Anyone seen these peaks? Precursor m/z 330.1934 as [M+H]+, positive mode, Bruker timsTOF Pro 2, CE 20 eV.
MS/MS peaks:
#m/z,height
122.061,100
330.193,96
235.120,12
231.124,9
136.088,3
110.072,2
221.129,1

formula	C17H23N5O2
smiles	c1cn(C)c(C(=O)N2CC(OC)CC2c2nnc3n2CCC3)c1C
